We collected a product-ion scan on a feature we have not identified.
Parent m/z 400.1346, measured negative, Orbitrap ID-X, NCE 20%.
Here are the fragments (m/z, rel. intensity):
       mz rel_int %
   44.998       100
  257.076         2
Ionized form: [M+HCOO]-
What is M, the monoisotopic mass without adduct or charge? 355.1366
Formula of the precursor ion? C17H23FN3O5S-
Which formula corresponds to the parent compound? C16H22FN3O3S
Index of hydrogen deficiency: 7
Identify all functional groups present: sulfonamide, urea, benzene ring, aryl fluoride
2D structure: O=C(NC1CCC1)N1CCCN(S(=O)(=O)c2ccc(F)cc2)CC1
